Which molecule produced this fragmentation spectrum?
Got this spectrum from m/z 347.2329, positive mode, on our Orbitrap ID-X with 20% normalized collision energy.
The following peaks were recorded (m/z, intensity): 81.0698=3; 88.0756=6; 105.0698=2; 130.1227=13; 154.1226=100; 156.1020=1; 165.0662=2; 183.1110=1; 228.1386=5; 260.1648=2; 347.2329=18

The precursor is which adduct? [M+H]+
Neutral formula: C20H30N2O3
Tentative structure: COCc1cccc(CNC(=O)CC2(N3CCOCC3)CCCC2)c1
